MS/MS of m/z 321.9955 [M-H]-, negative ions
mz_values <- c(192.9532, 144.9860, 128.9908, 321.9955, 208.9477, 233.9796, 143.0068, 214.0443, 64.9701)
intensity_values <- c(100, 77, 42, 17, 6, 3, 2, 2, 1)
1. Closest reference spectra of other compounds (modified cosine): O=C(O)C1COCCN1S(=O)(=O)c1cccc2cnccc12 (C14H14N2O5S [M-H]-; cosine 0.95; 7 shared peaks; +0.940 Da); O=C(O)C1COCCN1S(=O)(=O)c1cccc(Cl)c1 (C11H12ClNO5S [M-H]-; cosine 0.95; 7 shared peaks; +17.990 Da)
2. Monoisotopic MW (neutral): 323.0030
3. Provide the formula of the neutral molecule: C11H11ClFNO5S
4. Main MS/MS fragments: 192.9532 C6H3ClFO2S-, 128.9908 C6H3ClF-
5. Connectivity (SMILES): O=C(O)C1COCCN1S(=O)(=O)c1cc(F)cc(Cl)c1
6. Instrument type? Bruker timsTOF Pro 2
7. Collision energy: 20/40/60 eV combined
8. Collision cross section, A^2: 163.2
